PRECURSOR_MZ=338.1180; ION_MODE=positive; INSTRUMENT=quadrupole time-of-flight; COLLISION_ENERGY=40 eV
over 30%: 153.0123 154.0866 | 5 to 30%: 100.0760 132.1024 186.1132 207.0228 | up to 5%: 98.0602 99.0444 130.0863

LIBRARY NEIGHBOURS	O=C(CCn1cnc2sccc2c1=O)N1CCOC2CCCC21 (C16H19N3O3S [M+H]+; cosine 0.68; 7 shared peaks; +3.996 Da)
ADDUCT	[M+H]+
CANDIDATE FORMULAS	C12H20FN3O5S (-0.1 ppm), C15H19N3O4S (+3.3 ppm), C13H21FNO6P (+5.0 ppm), C12H15N7O5 (-8.1 ppm), C11H23Cl2F2N3O2 (-8.4 ppm); 69 CHNOPSFCl formulas within 10 ppm
FORMULA	C15H19N3O4S
SMILES	COCC1COCCN1C(=O)CCn1cnc2sccc2c1=O
NAME	3-{3-[3-(methoxymethyl)morpholin-4-yl]-3-oxopropyl}-3H,4H-thieno[2,3-d]pyrimidin-4-one
